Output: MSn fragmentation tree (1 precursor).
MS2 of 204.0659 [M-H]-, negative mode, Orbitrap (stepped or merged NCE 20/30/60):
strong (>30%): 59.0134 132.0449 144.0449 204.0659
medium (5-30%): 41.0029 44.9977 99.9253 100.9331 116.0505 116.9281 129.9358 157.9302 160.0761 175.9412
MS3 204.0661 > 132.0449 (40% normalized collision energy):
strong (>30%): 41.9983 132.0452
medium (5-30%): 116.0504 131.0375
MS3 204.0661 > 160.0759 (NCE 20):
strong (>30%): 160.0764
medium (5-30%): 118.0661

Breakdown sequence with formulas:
C11H10NO3- -(C3H4O2)-> C8H6NO-
C11H10NO3- -(CO2)-> C10H10NO-
Question: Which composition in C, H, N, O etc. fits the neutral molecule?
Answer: C11H11NO3
Question: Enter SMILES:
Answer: O=C(O)CCC1C(=O)Nc2ccccc21
